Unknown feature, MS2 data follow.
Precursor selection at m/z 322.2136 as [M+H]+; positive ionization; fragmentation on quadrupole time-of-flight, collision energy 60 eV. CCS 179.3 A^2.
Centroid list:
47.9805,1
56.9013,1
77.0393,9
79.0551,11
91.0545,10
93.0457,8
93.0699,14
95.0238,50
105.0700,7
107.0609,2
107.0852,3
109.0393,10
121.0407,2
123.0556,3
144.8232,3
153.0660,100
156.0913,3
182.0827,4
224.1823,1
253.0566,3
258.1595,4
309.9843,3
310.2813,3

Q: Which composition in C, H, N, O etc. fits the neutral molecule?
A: C17H27N3O3
Q: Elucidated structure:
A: COCCn1ccc(C(=O)N2CCCC2C2CCCCC2O)n1
